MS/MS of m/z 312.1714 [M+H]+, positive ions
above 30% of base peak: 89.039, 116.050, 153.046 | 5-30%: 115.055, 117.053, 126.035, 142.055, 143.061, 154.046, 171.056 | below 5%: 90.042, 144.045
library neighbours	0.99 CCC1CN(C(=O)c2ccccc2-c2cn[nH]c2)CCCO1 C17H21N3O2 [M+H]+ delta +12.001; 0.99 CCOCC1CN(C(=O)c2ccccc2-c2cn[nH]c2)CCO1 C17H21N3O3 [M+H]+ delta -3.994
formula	C18H21N3O2
rdbe	10
name	2-cyclopropyl-6-methyl-4-[2-(1H-pyrazol-4-yl)benzoyl]morpholine
smiles	CC1CN(C(=O)c2ccccc2-c2cn[nH]c2)CC(C2CC2)O1
instrument	Bruker timsTOF Pro 2
collision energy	60 eV
ccs	173.3
